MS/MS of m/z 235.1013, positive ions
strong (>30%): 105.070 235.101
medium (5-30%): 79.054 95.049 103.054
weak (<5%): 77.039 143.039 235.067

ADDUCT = [M+H]+
FORMULA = C11H14N4S
FRAGMENTS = 143.039 C4H7N4S+; 105.070 C8H9+; 103.054 C8H7+; 79.054 C6H7+
SMILES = CSc1n[nH]c(NCc2cccc(C)c2)n1
INSTRUMENT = Orbitrap ID-X
COLLISION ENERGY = NCE 20/30/60 merged
